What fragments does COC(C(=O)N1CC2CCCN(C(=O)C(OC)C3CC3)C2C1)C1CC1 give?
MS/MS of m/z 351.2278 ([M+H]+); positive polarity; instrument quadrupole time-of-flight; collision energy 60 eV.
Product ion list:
85.0648 100 C5H9O+
96.0806 12 C6H10N+
110.0968 10 C7H12N+
125.1077 9 C7H13N2+
81.0337 6 C5H5O+
153.1024 6 C8H13N2O+
91.0546 6 C7H7+
97.0883 6 C6H11N+
80.0493 5 C5H6N+
106.0657 5 C7H8N+
120.0814 5 C8H10N+
82.0646 5 C5H8N+
